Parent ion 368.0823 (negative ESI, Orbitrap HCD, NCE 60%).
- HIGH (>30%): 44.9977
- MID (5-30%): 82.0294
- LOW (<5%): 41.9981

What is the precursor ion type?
[M+HCOO]-
Neutral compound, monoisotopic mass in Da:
323.0837
Suggest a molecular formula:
C15H15ClFN3O2
For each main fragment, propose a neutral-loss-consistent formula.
82.0294 C4H4NO-
Structural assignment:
Cc1cc(CNC(=O)NC2CC2c2ccc(Cl)c(F)c2)no1
